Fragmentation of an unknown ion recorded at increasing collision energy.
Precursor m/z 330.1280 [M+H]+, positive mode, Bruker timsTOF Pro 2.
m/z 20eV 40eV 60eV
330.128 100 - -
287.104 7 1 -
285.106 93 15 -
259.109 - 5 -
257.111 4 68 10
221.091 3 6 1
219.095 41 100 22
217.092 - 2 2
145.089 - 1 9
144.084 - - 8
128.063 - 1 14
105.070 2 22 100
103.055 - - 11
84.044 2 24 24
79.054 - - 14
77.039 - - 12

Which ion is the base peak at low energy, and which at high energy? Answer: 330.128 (C17H20N3O2S+) and 105.070 (C8H9+), respectively.
Formula	C17H19N3O2S
Smiles	Cc1ccc(Cc2sc(NC(=O)C3CCC(=O)N3)nc2C)cc1
